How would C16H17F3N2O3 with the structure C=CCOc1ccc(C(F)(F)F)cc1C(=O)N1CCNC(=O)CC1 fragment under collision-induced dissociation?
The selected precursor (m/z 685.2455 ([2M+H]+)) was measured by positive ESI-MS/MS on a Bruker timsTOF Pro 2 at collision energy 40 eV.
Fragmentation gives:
{"mass": [97.0766,115.0868,141.0652,229.0471,301.1155], "RelativeIntensity": [11,18,8,100,7]}
CCS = 247.6
